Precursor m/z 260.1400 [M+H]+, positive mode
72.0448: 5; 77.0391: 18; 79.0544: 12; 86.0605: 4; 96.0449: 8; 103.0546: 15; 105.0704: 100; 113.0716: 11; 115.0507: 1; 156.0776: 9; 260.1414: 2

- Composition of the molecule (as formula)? C14H17N3O2
- Can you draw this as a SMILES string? O=C(Nc1c(C)noc1C)NC(C)c1ccccc1
- Name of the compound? 3-(3,5-dimethyl-1,2-oxazol-4-yl)-1-(1-phenylethyl)urea
- Instrument: Bruker timsTOF Pro 2
- Which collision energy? 20/40/60 eV combined
- CCS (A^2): 159.2
